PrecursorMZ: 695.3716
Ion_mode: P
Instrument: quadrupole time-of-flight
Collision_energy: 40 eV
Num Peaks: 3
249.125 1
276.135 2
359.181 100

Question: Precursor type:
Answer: [2M+Na]+
Question: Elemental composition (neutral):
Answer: C15H24N6O3
